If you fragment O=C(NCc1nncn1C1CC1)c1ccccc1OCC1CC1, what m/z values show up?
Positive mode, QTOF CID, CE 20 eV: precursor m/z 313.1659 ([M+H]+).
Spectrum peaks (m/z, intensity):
Product m/z|abundance %|assignment
121.0292|3|C7H5O2+
139.0989|15|C6H11N4+
147.0815|3|C10H11O+
161.0604|2|C10H9O2+
164.1189|2|
175.0764|8|C11H11O2+
193.1458|57|
259.1198|46|C13H15N4O2+
313.1667|100|C17H21N4O2+
CCS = 175.3
